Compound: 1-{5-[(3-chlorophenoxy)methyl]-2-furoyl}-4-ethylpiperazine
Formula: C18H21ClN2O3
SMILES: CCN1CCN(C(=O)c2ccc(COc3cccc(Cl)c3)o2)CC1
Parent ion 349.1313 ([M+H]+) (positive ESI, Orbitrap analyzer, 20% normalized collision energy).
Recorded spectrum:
<moz>111.0914 112.0992 139.0864 179.0941 221.1286 222.1365 306.0897 349.1312</moz>
<int>0.28 0.05 0.03 0.08 0.32 0.32 0.09 1.00</int>
<ion>"C6H11N2+" "C6H12N2+" "C7H11N2O+" "" "C12H17N2O2+" "C12H18N2O2+" "C16H17ClNO3+" "C18H22ClN2O3+"</ion>
